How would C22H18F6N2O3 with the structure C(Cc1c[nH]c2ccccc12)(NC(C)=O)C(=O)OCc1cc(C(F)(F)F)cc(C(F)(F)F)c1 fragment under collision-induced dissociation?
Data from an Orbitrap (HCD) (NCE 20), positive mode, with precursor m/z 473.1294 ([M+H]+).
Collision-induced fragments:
130.0649: 108 <C9H8N+>; 159.0915: 116 <C10H11N2+>; 187.0630: 29 <C11H9NO2+>; 187.0865: 113 <C11H11N2O+>; 201.1021: 999 <C12H13N2O+>; 211.0865: 31 <C13H11N2O+>; 229.0973: 247 <C13H13N2O2+>; 414.0927: 88 <C20H14F6NO2+>; 431.1200: 24 <C20H17F6N2O2+>
